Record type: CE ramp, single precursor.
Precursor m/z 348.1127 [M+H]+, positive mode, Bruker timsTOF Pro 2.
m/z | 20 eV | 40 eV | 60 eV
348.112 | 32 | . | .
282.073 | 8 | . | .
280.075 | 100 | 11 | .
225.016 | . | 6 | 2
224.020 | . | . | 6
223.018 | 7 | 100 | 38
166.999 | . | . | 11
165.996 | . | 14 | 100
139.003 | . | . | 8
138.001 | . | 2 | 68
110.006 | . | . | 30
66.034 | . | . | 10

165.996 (C7H4NO2S+) becomes the base peak at high energy, while 280.075 (C12H14N3O3S+) holds that role at low energy.
Annotate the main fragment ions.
280.075 C12H14N3O3S+, 223.018 C9H7N2O3S+, 165.996 C7H4NO2S+
State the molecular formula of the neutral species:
C15H17N5O3S
Give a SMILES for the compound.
Cn1c(=O)c2cc(C(=O)NCCCn3ccnc3)sc2n(C)c1=O
What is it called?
N-[3-(1H-imidazol-1-yl)propyl]-1,3-dimethyl-2,4-dioxo-1H,2H,3H,4H-thieno[2,3-d]pyrimidine-6-carboxamide
